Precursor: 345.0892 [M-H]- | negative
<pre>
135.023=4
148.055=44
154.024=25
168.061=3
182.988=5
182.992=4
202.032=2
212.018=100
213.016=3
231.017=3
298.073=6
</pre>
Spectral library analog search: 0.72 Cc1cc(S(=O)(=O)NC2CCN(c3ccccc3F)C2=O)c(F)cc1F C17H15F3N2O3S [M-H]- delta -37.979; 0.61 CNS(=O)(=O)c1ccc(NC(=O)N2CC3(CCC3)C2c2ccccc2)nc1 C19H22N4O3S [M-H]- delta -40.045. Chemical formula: C15H17F3N2O2S. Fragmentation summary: 298.073 C14H14F2NO2S-; 182.992 C8H4FO2S-. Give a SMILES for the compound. CN(C(C)(C#N)C1CC1)S(=O)(=O)c1ccc(CC(F)(F)F)cc1. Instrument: Bruker timsTOF Pro 2. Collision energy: 40 eV. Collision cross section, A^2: 170.0.
